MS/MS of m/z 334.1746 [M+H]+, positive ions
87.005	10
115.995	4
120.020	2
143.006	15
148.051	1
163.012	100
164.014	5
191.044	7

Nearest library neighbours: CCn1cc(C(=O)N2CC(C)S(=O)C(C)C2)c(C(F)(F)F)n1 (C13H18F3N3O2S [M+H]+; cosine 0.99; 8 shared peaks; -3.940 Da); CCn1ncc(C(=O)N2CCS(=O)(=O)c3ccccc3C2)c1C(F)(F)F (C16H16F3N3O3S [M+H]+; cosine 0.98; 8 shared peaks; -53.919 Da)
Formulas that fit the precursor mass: C13H27F3NO3P (-2.2 ppm), C15H22F3N3O2 (+2.7 ppm), C9H24FN5O7 (+4.0 ppm), C12H26F3N3O2S (-7.4 ppm), C10H25F2N5O3S (+8.1 ppm); 33 CHNOPSFCl formulas within 10 ppm
Identify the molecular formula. C15H22F3N3O2
Substructures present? amide; pyrazole; trifluoromethyl
In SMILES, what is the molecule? CCn1cc(C(=O)N2CCCOC(C(C)C)C2)c(C(F)(F)F)n1
MS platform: Bruker timsTOF Pro 2
CE: 60 eV
Collision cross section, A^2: 171.6
